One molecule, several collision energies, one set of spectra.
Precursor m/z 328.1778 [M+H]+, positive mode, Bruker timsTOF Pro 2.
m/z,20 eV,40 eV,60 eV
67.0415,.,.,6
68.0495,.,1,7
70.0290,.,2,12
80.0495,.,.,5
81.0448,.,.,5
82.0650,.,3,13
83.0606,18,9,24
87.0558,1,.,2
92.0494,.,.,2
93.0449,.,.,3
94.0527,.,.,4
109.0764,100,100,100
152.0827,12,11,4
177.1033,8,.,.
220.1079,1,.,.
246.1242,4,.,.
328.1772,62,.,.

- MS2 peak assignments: 152.0827 C7H10N3O+, 109.0764 C6H9N2+, 83.0606 C4H7N2+, 70.0290 C3H4NO+
- Formula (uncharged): C17H21N5O2
- Structure, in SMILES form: CC(NC(=O)NCCOc1ccc(CC#N)cc1)c1cnn(C)c1
- What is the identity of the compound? 1-{2-[4-(cyanomethyl)phenoxy]ethyl}-3-[1-(1-methyl-1H-pyrazol-4-yl)ethyl]urea
